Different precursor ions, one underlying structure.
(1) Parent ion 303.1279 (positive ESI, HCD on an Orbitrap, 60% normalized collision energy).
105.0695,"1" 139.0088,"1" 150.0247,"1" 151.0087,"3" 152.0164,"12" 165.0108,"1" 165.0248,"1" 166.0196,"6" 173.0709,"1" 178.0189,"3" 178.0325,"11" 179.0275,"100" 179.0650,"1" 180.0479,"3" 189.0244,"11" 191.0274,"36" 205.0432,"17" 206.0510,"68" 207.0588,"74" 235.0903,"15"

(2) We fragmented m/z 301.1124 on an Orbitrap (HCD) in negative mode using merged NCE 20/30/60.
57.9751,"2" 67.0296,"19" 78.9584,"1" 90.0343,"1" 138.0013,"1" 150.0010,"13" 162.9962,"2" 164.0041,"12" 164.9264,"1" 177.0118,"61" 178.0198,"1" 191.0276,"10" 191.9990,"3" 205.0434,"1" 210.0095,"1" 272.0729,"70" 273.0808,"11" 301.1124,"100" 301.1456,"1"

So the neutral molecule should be 302.1206 from 303.1279 as [M+H]+; 302.1197 from 301.1124 as [M-H]-.
Formula: C15H18N4OS
Fragments: from the [M+H]+ precursor, 207.0588 C10H11N2OS+; 206.0510 C10H10N2OS+; 205.0432 C10H9N2OS+; 191.0274 C9H7N2OS+; 179.0275 C8H7N2OS+
Name: N-(3-(1H-imidazol-1-yl)propyl)-4-ethoxybenzo[d]thiazol-2-amine
Smiles: CCOc1cccc2sc(NCCCn3ccnc3)nc12
